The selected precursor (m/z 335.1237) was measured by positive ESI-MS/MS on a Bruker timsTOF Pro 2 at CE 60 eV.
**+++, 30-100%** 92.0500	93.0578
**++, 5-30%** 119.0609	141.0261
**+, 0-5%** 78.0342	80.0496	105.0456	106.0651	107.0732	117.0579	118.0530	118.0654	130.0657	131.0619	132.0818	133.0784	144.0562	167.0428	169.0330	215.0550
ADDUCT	[M+H]+
NEUTRAL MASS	334.1154
FORMULA	C15H13F3N6
FRAGMENTS	119.0609 C7H7N2+, 118.0654 C8H8N+, 92.0500 C6H6N+
GROUPS	pyridine; trifluoromethyl
NAME	N-cyclopropyl-N-[(pyridin-3-yl)methyl]-3-(trifluoromethyl)-[1,2,4]triazolo[4,3-b]pyridazin-6-amine
SMILES	FC(F)(F)c1nnc2ccc(N(Cc3cccnc3)C3CC3)nn12
